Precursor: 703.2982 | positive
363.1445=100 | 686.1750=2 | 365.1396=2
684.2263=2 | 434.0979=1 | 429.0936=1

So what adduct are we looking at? [2M+Na]+
Neutral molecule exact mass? 340.1535
Deduce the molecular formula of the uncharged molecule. C18H20N4O3
Double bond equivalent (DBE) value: 11
MS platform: Bruker timsTOF Pro 2
Collision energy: 20 eV
